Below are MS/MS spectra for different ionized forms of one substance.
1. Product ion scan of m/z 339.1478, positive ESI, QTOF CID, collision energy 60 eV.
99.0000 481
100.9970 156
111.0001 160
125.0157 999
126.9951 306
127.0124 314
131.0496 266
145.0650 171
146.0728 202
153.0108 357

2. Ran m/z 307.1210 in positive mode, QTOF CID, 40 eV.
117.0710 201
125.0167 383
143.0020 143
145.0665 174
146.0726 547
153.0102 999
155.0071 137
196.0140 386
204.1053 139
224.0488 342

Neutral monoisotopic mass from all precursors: 338.1405 from 339.1478 as [M+H]+, 338.1399 from 307.1210 as [M+H-CH3OH]+.
1. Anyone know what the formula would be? C17H23ClN2O3
2. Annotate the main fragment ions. from the [M+H]+ precursor, 153.0108 C8H6ClO+; 131.0496 C9H7O+; 126.9951 C6H4ClO+; 125.0157 C7H6Cl+; 99.0000 C5H4Cl+
3. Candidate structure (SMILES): C1CC(Oc2ccccc2Cl)CN1C(=O)NCC1(OC)CCC1
